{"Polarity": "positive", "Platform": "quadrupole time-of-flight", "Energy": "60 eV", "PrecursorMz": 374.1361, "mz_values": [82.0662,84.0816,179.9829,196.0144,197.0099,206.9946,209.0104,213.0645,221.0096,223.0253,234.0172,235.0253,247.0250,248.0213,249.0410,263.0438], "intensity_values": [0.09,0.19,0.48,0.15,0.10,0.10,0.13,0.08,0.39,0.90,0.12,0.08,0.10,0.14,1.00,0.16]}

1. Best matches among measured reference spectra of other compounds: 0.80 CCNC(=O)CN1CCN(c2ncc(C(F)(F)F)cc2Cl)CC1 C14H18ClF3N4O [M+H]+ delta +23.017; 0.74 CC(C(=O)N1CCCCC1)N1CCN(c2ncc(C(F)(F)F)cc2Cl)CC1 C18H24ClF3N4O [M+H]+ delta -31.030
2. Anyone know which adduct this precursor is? [M+H]+
3. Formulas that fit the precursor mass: C13H20ClF4N5O (-1.1 ppm), C16H19ClF3N5 (+1.9 ppm), C15H23ClF3NO4 (+5.5 ppm); 97 CHNOPSFCl formulas within 10 ppm
4. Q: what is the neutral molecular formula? C16H19ClF3N5
5. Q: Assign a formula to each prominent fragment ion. 249.0410 C10H9ClF3N2+, 223.0253 C8H7ClF3N2+, 221.0096 C8H5ClF3N2+, 179.9829 C6H2ClF3N+, 84.0816 C5H10N+
6. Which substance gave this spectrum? 1-[3-chloro-5-(trifluoromethyl)pyridin-2-yl]-4-[3-(1H-imidazol-1-yl)propyl]piperazine
7. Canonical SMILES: FC(F)(F)c1cnc(N2CCN(CCCn3ccnc3)CC2)c(Cl)c1
